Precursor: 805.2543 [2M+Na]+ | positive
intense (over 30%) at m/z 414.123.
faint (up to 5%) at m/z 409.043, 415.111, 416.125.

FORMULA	C22H18FN3O3
RDBE	15
INSTRUMENT	Bruker timsTOF Pro 2
COLLISION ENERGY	40 eV
CCS	271.6
